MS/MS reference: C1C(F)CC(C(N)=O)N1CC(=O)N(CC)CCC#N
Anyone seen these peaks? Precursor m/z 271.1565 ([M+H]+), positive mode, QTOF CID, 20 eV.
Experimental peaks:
80.0504(4) 88.0562(4) 145.0777(23) 206.1295(11) 226.1355(100) 271.1571(8)
